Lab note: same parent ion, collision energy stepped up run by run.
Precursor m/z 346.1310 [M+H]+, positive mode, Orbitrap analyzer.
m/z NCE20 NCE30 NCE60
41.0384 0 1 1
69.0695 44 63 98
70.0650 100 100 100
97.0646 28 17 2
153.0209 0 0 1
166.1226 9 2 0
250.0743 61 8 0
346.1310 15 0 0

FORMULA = C18H20ClN3O2
SMILES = O=C(C1CCCC1)N1CCCC1c1nc(-c2cccc(Cl)c2)no1
NAME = 3-(3-CHLOROPHENYL)-5-(1-CYCLOPENTANECARBONYLPYRROLIDIN-2-YL)-1,2,4-OXADIAZOLE
